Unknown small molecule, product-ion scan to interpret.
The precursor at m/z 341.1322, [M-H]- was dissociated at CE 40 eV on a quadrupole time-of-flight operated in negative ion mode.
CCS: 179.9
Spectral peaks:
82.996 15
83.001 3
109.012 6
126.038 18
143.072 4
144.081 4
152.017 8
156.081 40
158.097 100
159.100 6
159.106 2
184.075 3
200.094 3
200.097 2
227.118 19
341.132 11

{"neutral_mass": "342.1402", "formula": "C19H22N2O2S", "groups": "amide, alcohol, benzene ring, indole, thiophene", "smiles": "CCc1cccc2c(CC(=O)NC(CCO)c3cccs3)c[nH]c12"}
